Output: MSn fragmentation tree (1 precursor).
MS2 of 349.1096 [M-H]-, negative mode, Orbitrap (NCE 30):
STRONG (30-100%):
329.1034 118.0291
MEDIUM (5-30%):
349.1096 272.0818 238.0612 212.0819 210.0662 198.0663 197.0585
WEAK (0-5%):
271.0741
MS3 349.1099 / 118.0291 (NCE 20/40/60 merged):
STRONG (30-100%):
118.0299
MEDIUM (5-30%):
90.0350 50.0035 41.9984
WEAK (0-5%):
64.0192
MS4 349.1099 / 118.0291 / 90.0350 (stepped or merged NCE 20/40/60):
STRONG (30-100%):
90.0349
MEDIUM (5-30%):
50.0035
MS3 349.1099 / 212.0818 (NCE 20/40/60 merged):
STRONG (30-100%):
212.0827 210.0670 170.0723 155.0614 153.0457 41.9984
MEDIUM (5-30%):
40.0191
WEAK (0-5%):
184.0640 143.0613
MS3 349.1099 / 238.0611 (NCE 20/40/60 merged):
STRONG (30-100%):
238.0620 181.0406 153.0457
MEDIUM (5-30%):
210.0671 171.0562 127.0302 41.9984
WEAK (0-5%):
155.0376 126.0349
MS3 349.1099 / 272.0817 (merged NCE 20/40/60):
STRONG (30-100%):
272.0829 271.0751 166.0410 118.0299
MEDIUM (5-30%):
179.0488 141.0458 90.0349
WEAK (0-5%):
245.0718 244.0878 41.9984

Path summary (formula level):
C19H14FN4O2-, minus C12H10FN3O gives C7H4NO-, minus CO gives C6H4N-
C19H14FN4O2-, minus C7H4FNO gives C12H10N3O-
C19H14FN4O2-, minus C6H6FN gives C13H8N3O2-
Which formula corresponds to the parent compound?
C19H15FN4O2
Assigned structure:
c1cc2ccc(-c3nnc(C)o3)cc2n1CC(=O)Nc1ccccc1F
